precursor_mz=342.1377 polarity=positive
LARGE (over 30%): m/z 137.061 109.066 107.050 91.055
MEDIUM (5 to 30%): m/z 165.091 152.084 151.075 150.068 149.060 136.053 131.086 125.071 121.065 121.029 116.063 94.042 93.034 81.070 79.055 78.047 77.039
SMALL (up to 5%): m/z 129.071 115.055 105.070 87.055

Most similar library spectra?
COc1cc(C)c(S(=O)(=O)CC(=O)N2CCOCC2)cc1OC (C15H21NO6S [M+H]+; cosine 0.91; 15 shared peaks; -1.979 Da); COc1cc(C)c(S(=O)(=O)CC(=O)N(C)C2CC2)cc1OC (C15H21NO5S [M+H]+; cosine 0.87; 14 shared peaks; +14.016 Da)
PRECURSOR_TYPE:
[M+H]+
Proposed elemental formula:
C16H23NO5S
Predicted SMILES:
COc1cc(C)c(S(=O)(=O)CC(=O)NC2CCCC2)cc1OC
Which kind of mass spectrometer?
Bruker timsTOF Pro 2
Collision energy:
60 eV
CCS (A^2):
183.9
